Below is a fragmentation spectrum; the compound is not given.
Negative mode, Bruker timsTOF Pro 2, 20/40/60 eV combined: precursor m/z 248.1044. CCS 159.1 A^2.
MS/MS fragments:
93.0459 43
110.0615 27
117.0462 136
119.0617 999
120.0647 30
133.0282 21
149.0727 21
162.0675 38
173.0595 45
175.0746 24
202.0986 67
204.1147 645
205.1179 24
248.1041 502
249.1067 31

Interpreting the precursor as [M-H]- gives M = 248.1044 + 1.0073, i.e. 249.1117 Da.
For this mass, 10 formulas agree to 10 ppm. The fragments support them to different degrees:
C12H15N3O3 +1.3 ppm, 95%
C10H17F2N3S +2.2 ppm, 48%
C7H16ClN7O +4.8 ppm, 7%
C7H15F4N3O2 +6.6 ppm, 7%
C10H12FN7 -8.6 ppm, 61%
m/z 204.1147 -> C11H14N3O- (from C12H15N3O3); no match within C10H12FN7.
C12H15N3O3 was retained as the molecular formula: +1.3 ppm, RDBE 7, best fragment agreement.
My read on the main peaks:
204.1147 C11H14N3O-, loss of carbon dioxide (CO2)
202.0986 C11H12N3O-, loss of formic acid (or H2O + CO) (CH2O2)
162.0675 C8H8N3O-, loss of C4H6O2
119.0617 C7H7N2-, loss of C5H7NO3
117.0462 C7H5N2-, loss of C5H9NO3
93.0459 C5H5N2-, loss of C7H9NO3
The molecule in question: (2S)-2-[(4-cyclopropylpyrimidin-5-yl)formamido]butanoic acid (C12H15N3O3), SMILES CCC(NC(=O)c1cncnc1C1CC1)C(=O)O.
